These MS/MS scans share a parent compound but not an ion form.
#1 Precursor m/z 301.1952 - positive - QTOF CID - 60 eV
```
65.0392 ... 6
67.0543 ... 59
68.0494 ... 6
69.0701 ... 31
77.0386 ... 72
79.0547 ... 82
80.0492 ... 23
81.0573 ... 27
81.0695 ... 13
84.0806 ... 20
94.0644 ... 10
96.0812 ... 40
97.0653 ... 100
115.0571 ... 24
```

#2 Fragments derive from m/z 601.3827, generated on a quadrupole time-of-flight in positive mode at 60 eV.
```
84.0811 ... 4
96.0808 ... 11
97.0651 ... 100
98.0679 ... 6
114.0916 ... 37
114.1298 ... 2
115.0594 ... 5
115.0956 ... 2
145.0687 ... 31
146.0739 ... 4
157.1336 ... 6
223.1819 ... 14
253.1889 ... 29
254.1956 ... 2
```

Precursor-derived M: 300.1879 from 301.1952 as [M+H]+; 300.1877 from 601.3827 as [2M+H]+.
{"formula": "C15H28N2O2S", "fragments": "from the [2M+H]+ precursor, 223.1819 C13H23N2O+; 145.0687 C7H13OS+; 114.0916 C6H12NO+; 97.0651 C6H9O+; 96.0808 C6H10N+", "smiles": "C1CC(CNC(=O)NCC2(C)CCCC2)(SC)CCO1"}
